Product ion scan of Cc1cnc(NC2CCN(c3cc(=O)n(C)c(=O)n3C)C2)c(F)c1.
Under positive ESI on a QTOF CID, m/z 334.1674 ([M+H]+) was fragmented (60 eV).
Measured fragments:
mz	abundance	Ion
83.029	30
90.034	14	C6H4N+
110.041	100	C6H5FN+
127.067	12	C6H8FN2+
137.052	10	C7H6FN2+
139.067	16	C7H8FN2+
150.072	10	C9H9FN+
151.068	18	C8H8FN2+
163.067	25	C9H8FN2+
164.075	37	C9H9FN2+
177.083	15	C10H10FN2+
179.099	22	C10H12FN2+
CCS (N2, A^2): 176.9
